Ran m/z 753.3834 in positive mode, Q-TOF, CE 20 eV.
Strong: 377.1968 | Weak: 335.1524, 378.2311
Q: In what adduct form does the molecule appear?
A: [2M+H]+
Q: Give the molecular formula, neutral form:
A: C22H24N4O2
